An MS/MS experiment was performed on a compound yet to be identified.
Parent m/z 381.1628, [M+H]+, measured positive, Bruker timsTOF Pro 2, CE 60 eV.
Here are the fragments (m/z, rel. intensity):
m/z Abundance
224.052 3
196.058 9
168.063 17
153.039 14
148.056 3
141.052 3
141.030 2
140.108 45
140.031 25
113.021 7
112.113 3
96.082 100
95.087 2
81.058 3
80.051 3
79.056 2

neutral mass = 380.1548
precursor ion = C19H23F2N2O4+
fragments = 196.058 C10H8F2NO+, 168.063 C9H8F2N+, 153.039 C8H5F2N+, 141.052 C8H7F2+, 140.108 C8H14NO+, 140.031 C7H4F2N+, 113.021 C6H3F2+, 96.082 C6H10N+
formula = C19H22F2N2O4
rdbe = 9
groups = carboxylic acid; amide; lactam; benzene ring; piperidine; aryl fluoride
name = 3-{1-[1-(3,5-difluorophenyl)-2-oxopyrrolidine-3-carbonyl]piperidin-3-yl}propanoic acid
smiles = O=C(O)CCC1CCCN(C(=O)C2CCN(c3cc(F)cc(F)c3)C2=O)C1
